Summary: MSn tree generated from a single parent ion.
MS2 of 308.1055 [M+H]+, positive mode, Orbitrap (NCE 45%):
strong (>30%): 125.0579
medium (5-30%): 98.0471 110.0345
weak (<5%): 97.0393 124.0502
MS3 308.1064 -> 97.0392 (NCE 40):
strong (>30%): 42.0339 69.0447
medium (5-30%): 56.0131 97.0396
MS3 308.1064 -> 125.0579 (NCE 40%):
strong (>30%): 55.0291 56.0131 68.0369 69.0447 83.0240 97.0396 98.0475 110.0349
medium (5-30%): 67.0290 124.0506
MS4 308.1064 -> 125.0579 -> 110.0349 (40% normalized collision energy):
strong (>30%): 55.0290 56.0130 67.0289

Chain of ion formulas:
C14H18N3O3S+ -(C10H13NO2S)-> C4H5N2O+
C14H18N3O3S+ -(C9H11O2S)-> C5H7N3O+ -(CH3)-> C4H4N3O+
Question: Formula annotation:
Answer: C14H17N3O3S
Question: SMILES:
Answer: COc1ncc(NS(=O)(=O)c2c(C)cc(C)cc2C)cn1
